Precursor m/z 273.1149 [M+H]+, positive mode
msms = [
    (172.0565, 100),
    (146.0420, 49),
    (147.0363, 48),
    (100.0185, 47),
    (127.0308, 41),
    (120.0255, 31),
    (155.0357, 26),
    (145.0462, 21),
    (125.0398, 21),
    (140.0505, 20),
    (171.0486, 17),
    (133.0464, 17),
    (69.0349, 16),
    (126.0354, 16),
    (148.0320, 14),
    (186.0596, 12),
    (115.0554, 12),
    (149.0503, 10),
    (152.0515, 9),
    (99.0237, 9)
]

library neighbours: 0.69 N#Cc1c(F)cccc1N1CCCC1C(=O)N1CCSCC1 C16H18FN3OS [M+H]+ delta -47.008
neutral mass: 272.1073
formula: C14H13FN4O
rdbe: 10
smiles: N1(c2cccc(F)c2C#N)CCC(c2nc(C)no2)C1
name: 2-fluoro-6-[3-(3-methyl-1,2,4-oxadiazol-5-yl)pyrrolidin-1-yl]benzonitrile
instrument: Bruker timsTOF Pro 2
collision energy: 60 eV
ccs: 154.5
